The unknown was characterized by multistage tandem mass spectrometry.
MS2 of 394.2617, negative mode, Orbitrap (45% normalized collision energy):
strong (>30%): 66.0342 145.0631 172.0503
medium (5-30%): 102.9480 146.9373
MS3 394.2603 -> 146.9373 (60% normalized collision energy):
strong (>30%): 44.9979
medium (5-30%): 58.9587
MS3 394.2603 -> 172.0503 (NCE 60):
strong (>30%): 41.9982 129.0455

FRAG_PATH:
C23H32N5O- -(C14H26N2)-> C9H6N3O-
Which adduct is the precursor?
[M-H]-
Which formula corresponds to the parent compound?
C23H33N5O
Structure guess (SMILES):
Cc1nc2cc(NC(=O)C(CC(C)C)n3cccc3)ccc2n1CCCN(C)C
